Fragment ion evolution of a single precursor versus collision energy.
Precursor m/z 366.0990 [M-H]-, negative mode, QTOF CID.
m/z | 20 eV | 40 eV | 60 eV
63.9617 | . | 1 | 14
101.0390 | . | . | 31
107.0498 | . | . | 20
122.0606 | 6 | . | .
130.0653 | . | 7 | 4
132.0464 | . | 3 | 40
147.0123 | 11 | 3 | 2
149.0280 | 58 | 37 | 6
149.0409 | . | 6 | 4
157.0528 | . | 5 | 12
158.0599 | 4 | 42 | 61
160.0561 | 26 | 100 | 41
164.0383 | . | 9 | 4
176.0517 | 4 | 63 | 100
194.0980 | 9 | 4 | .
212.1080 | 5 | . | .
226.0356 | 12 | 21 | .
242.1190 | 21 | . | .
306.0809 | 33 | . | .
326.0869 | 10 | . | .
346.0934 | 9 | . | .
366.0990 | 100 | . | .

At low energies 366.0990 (C15H19F3NO4S-) dominates the spectrum; 176.0517 (C10H7FNO-) does so at high energies.
Fragmentation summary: 326.0869 C15H17FNO4S-, 306.0809 C15H16NO4S-, 176.0517 C10H7FNO-, 149.0280 C5H9O3S-, 147.0123 C5H7O3S-, 107.0498 C7H7O-, 101.0390 C8H5-, 63.9617 O2S-
Q: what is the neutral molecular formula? C15H20F3NO4S
Structure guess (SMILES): Cc1ccc(CNS(=O)(=O)CC2CCOC2)c(OCC(F)(F)F)c1
